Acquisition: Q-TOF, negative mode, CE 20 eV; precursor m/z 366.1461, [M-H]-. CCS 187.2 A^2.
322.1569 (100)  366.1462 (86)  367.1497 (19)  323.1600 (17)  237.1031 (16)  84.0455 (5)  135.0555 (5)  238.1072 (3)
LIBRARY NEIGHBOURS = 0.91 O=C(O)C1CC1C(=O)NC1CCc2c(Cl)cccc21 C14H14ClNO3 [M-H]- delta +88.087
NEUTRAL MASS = 367.1532
FORMULA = C20H21N3O4
FRAGMENTS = 322.1569 C19H20N3O2-, 237.1031 C15H13N2O-, 135.0555 C7H7N2O-, 84.0455 C4H6NO-
SMILES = Cc1ncc(C(=O)O)cc1C(=O)NCc1ccc(CN2CCCC2=O)cc1
